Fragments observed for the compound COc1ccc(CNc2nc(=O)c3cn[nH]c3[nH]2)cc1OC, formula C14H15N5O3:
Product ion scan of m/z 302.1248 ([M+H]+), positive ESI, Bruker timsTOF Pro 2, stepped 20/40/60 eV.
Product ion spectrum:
S >30%: 151.0757 [C9H11O2+]
M 5-30%: 107.0494 [C7H7O+] 135.0444 [C8H7O2+] 302.1241 [C14H16N5O3+]
W <5%: 77.0384 [C6H5+] 90.0463 [C7H6+] 91.0546 [C7H7+] 164.0571 [C6H6N5O+]
CCS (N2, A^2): 169.9
